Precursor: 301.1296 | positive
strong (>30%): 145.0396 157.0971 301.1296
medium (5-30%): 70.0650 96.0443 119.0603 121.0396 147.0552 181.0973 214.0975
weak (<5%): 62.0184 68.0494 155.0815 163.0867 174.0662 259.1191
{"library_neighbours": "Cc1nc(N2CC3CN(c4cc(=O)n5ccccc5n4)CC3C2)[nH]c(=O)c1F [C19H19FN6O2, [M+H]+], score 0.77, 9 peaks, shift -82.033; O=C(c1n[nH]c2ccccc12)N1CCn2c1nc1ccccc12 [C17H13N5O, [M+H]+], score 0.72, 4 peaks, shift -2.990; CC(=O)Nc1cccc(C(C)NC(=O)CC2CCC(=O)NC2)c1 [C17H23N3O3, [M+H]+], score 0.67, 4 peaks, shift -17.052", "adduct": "[M+H]+", "formula": "C15H16N4O3", "fragments": "214.0975 C12H12N3O+, 157.0971 C7H13N2O2+, 145.0396 C8H5N2O+, 121.0396 C6H5N2O+, 96.0443 C5H6NO+", "smiles": "c12ccccn1c(=O)cc(N1CCC(N3CCOC3=O)C1)n2", "instrument": "Orbitrap ID-X", "collision_energy": "45% (normalized)"}
